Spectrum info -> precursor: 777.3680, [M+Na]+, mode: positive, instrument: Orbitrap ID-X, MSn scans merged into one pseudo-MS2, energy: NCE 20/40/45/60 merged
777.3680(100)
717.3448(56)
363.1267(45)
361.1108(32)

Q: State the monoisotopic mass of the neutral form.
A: 754.3776
Q: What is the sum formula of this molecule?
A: C38H58O15
Q: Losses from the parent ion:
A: C2H4O2 (acetic acid) to 717.3448
Q: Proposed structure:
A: COC1C(O)C(C)OC(OC2C(CO)OC(OC3CC4CCC5C(CCC6(C)C(C7=CC(=O)OC7)CCC56O)C4(C)C(OC(C)=O)C3)C(O)C2O)C1O
